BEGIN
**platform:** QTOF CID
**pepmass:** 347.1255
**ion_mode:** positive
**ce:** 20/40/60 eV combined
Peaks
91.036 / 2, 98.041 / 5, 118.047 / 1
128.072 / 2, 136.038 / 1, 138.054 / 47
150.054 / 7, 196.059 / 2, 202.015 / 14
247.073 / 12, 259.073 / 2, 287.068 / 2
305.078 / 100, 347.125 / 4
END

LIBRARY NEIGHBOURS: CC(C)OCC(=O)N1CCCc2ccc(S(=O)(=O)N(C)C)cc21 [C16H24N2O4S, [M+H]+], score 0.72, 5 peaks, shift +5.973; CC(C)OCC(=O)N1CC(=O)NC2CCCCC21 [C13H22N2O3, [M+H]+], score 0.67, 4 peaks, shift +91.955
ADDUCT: [M+H]+
FORMULA: C12H21F3N2O4S
NEUTRAL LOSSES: C3H6 (propene) to 305.078
SMILES: CC(C)OCC(=O)N1CC(C(F)(F)F)C(S(=O)(=O)N(C)C)C1
